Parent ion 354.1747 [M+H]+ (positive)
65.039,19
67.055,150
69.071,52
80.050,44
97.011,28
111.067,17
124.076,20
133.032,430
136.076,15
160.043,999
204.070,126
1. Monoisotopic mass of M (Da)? 353.1661
2. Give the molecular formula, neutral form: C18H27NO4S
3. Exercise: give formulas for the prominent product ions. 204.070 C8H14NO3S+; 160.043 C6H10NO2S+; 133.032 C5H9O2S+; 80.050 C5H6N+; 69.071 C5H9+; 67.055 C5H7+
4. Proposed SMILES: CC(C)(C)c1cccc(OCCNC(=O)C2CCS(=O)(=O)CC2)c1
5. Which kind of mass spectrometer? Bruker timsTOF Pro 2
6. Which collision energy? 60 eV
7. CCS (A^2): 192.2
